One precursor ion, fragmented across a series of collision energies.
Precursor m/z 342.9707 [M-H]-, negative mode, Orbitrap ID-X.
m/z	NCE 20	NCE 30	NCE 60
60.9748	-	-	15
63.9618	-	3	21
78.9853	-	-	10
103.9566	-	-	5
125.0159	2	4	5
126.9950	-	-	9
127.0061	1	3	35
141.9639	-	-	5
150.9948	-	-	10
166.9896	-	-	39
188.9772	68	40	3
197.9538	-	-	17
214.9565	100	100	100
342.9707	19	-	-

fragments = 214.9565 C8H4ClO3S-; 78.9853 CH3O2S-; 63.9618 O2S-; 60.9748 CHOS-
formula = C13H10Cl2N2O3S
smiles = O=C(CS(=O)(=O)c1ccc(Cl)cc1)Nc1ccc(Cl)cn1
name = 2-[(4-chlorophenyl)sulfonyl]-N-(5-chloro-2-pyridinyl)acetamide
